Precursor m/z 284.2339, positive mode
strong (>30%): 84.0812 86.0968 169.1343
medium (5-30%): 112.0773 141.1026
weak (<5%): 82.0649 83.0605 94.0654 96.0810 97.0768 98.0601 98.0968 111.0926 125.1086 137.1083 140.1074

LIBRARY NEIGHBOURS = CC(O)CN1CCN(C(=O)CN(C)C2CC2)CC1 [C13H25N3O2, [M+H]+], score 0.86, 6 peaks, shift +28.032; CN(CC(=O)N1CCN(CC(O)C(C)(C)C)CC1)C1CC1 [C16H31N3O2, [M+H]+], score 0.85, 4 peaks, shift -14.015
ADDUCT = [M+H]+
FORMULA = C15H29N3O2
PRECURSOR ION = C15H30N3O2+
SMILES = COCCN1C(C)CN(C(=O)CN(C)C2CC2)CC1C
NAME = 2-[cyclopropyl(methyl)amino]-1-[4-(2-methoxyethyl)-3,5-dimethylpiperazin-1-yl]ethan-1-one
INSTRUMENT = Bruker timsTOF Pro 2
COLLISION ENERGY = 40 eV
CCS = 172.8
